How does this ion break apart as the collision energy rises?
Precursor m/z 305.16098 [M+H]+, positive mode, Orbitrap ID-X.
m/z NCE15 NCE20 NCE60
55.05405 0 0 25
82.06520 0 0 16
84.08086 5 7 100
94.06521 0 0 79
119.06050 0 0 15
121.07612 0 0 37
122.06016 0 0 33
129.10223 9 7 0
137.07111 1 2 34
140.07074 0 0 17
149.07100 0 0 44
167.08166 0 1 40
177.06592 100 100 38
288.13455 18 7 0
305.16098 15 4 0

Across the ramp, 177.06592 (C9H9N2O2+) is the base peak at the low end and 84.08086 (C5H10N+) at the high end.
Proposed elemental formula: C15H20N4O3. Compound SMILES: C1CCc2ncn(CC(=O)N3CCCCC3C(N)=O)c(=O)c21.
